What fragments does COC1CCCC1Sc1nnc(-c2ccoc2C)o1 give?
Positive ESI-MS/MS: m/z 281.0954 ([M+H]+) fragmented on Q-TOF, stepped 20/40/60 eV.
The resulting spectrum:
strong (>30%): 99.081
medium (5-30%): 67.055 183.023 281.097
weak (<5%): 107.037 113.006 149.035 249.069
